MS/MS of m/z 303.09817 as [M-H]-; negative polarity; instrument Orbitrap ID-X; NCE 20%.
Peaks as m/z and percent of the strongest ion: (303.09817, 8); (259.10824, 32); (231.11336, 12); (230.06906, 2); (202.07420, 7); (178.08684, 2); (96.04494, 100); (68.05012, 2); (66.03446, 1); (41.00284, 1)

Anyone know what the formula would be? C15H16N2O5. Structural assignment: CCOc1ccc(NC(=O)CCc2ocnc2C(=O)O)cc1.
